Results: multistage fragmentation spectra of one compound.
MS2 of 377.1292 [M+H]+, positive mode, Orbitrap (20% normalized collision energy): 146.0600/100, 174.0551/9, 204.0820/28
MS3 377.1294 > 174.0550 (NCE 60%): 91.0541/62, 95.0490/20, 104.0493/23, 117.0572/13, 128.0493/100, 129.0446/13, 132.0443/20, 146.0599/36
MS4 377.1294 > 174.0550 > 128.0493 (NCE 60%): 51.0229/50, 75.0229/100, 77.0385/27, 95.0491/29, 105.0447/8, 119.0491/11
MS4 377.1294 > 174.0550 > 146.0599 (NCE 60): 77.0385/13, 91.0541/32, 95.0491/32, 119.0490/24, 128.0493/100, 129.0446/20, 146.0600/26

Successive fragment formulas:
C22H18FN2O3+ -(C12H10FNO)-> C10H8NO2+ -(CH2O2)-> C9H6N+
C22H18FN2O3+ -(C12H10FNO)-> C10H8NO2+ -(CO)-> C9H8NO+
FORMULA: C22H17FN2O3
SMILES: O=C1CC(C(=O)Nc2c(F)cccc2Oc2ccccc2)c2ccccc2N1
